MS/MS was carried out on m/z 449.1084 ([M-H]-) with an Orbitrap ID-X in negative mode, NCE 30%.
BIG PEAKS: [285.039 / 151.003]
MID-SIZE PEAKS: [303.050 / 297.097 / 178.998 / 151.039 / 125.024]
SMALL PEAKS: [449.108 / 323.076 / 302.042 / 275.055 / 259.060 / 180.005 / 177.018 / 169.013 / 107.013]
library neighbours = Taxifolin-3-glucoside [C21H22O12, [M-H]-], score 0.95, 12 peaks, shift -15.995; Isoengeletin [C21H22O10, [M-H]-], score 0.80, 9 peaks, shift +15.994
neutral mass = 450.1162
formula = C21H22O11
fragments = 303.050 C15H11O7-; 285.039 C15H9O6-; 151.003 C7H3O4-
class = Flavonoids / Flavonoid glycosides
np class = Shikimates and Phenylpropanoids / Flavonoids / Dihydroflavonols
smiles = CC1OC(OC2C(=O)c3c(O)cc(O)cc3OC2c2ccc(O)c(O)c2)C(O)C(O)C1O
